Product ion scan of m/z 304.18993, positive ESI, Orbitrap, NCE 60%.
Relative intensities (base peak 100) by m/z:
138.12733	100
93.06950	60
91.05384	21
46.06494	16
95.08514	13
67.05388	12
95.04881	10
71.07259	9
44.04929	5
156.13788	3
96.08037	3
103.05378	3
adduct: [M]+
precursor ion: C18H26NO3+
fragments: 138.12733 C9H16N+, 95.08514 C7H11+, 93.06950 C7H9+, 91.05384 C7H7+, 46.06494 C2H8N+
diagnostic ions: 91.05384 = benzyl/tropylium
formula: C18H26NO3+
class: Alkaloids and derivatives > Tropane alkaloids
groups: ester, alcohol, quaternary ammonium, benzene ring, piperidine, pyrrolidine
name: Methylatropine
smiles: C(O)C(C(=O)OC1CC2CCC(C1)[N+]2(C)C)c1ccccc1
